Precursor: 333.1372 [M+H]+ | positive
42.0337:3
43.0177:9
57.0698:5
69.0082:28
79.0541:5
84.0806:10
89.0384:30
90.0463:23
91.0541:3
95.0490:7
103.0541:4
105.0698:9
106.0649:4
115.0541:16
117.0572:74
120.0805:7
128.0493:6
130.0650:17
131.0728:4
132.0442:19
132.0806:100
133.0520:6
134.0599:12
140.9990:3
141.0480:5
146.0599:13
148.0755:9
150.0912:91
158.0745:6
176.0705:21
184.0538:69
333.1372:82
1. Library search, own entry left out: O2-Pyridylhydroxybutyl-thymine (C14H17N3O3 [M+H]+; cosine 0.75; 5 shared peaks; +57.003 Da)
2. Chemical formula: C16H20N4O2S
3. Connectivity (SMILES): CCCCc1nnc(NC(=O)N2CC(CO)c3ccccc32)s1
4. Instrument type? Orbitrap ID-X, MSn scans merged into one pseudo-MS2
5. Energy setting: NCE 15/20/30/40/60 merged
